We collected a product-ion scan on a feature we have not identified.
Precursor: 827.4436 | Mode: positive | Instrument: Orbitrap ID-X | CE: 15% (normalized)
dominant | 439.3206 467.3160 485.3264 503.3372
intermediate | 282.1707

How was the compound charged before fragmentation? [M+H]+. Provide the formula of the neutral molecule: C42H66O16. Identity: 6-O-Hexopyranosyl-1-O-(3,19,23-trihydroxy-23,28-dioxoolean-12-en-28-yl)hexopyranose. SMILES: CC1(C)CCC2(C(=O)OC3OC(COC4OC(CO)C(O)C(O)C4O)C(O)C(O)C3O)CCC3(C)C(=CCC4C5(C)CCC(O)C(C)(C(=O)O)C5CCC43C)C2C1O.
